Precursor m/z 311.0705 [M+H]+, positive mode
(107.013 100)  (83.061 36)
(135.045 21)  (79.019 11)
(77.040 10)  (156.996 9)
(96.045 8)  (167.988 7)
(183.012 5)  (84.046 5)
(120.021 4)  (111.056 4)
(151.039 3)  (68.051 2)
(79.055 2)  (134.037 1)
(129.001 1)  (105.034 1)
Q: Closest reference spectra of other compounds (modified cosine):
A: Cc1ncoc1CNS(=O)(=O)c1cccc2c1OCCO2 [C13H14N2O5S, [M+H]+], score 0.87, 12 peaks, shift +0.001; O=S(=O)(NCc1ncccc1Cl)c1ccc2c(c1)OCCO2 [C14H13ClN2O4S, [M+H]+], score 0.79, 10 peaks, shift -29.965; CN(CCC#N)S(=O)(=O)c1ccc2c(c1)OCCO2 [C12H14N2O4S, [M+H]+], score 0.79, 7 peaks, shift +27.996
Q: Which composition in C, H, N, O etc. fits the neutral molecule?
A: C13H14N2O5S
Q: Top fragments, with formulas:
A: 183.012 C8H7O3S+; 156.996 C6H5O3S+; 135.045 C8H7O2+; 107.013 C6H3O2+; 96.045 C5H6NO+; 83.061 C4H7N2+; 79.019 C5H3O+; 77.040 C6H5+
Q: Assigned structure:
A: c1(CNS(=O)(=O)c2ccc3c(c2)OCCO3)ocnc1C
Q: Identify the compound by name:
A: N-[(4-methyl-1,3-oxazol-5-yl)methyl]-2,3-dihydro-1,4-benzodioxine-6-sulfonamide
Q: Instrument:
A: Bruker timsTOF Pro 2
Q: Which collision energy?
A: 60 eV
Q: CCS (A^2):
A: 172.2
